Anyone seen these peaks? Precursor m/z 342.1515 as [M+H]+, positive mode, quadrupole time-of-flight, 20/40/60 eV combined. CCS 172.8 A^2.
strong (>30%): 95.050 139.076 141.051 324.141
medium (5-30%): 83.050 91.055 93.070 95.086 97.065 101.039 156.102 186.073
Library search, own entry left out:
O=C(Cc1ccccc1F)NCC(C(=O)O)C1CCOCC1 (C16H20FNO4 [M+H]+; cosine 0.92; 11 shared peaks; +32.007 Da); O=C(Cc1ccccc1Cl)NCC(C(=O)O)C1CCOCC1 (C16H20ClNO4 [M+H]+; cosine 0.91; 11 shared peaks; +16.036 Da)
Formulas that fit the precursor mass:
C12H27N3O4S2 (-0.2 ppm), C10H21F2N7O2S (-1.0 ppm), C17H21F2NO4 (+1.1 ppm), C10H18F3N7O3 (+5.6 ppm), C15H18F3N5O (-6.2 ppm); 48 CHNOPSFCl formulas within 10 ppm
What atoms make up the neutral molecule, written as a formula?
C17H21F2NO4
Note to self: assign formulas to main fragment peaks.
324.141 C17H20F2NO3+; 139.076 C8H11O2+; 95.050 C6H7O+
Structure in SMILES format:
C1COCCC1C(CNC(=O)CCc1cccc(F)c1F)C(=O)O
Name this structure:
3-[3-(2,3-difluorophenyl)propanamido]-2-(oxan-4-yl)propanoic acid
